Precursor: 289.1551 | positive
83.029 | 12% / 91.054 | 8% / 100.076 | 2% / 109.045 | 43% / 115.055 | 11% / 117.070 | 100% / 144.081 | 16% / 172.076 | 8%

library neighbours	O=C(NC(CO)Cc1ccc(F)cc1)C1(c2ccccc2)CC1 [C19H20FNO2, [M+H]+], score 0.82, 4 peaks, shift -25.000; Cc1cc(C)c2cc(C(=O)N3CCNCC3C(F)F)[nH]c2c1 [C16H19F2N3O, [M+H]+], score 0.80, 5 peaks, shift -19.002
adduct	[M+H]+
formula	C16H20N2O3
smiles	Cc1ccc2[nH]c(C(=O)N3CC(O)CC3CO)cc2c1C
name	(3S,5S)-1-(4,5-dimethyl-1H-indole-2-carbonyl)-5-(hydroxymethyl)pyrrolidin-3-ol
instrument	Bruker timsTOF Pro 2
collision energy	60 eV
ccs	170.7
